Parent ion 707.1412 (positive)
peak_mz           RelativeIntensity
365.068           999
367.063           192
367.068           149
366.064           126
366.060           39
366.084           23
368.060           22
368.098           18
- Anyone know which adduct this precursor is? [2M+Na]+
- Calc. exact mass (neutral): 342.0771
- Predicted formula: C18H15ClN2O3
- Which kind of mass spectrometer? Bruker timsTOF Pro 2
- Collision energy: 20 eV
- CCS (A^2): 263.3
